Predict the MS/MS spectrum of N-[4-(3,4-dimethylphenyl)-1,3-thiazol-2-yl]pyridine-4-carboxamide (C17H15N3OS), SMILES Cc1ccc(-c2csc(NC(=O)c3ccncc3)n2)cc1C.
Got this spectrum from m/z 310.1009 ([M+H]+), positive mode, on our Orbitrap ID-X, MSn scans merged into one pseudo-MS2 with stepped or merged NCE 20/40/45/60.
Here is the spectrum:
Dominant [over 30%]:
310.1009 [C17H16N3OS+],80.0492 [C5H6N+]
Intermediate [5 to 30%]:
282.1062 [C16H16N3S+],267.0951,231.0588 [C12H11N2OS+],106.0285 [C6H4NO+],79.0413 [C5H5N+],78.0336 [C5H4N+],51.0229
Minor [up to 5%]:
292.0906 [C17H14N3S+],255.0950,173.0294 [C10H7NS+],163.0575,148.0340,147.0262,120.0554
